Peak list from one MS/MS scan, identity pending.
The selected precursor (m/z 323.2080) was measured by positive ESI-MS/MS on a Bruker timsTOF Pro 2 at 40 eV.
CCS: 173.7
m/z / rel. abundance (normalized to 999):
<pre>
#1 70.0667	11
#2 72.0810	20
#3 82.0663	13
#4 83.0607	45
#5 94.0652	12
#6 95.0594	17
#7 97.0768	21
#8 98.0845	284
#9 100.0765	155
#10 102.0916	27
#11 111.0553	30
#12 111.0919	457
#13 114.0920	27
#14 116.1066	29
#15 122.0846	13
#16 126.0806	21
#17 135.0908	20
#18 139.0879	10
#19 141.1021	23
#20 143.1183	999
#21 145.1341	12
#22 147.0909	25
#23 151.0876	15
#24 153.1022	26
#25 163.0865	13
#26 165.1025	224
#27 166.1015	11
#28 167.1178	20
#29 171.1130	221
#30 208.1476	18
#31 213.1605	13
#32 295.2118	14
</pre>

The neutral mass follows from [M+H]+ as 323.2080 - 1.0073 = 322.2007 Da.
Filtering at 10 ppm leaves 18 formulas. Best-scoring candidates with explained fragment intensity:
C16H26N4O3 +0.7 ppm, 95%
C9H26N10OS -1.4 ppm, 88%
C10H27N8O2P +3.9 ppm, 87%
C9H23FN10O2 +5.5 ppm, 88%
C12H22N10O +9.1 ppm, 87%
Most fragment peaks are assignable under C16H26N4O3, so it is kept (+0.7 ppm, RDBE 6).
My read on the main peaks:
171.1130 C8H15N2O2+, loss of C8H12N2O
165.1025 C9H13N2O+, loss of C7H14N2O2
143.1183 C7H15N2O+, loss of C9H12N2O2
111.0919 C6H11N2+, loss of C10H16N2O3
111.0553 C5H7N2O+, loss of C11H20N2O2
100.0765 C5H10NO+, loss of C11H17N3O2
98.0845 C5H10N2+, loss of C11H17N2O3
83.0607 C4H7N2+, loss of C12H20N2O3
Identified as COCCN1CCN(CC2CCOC2c2nccn2C)CC1=O (molecular formula C16H26N4O3).
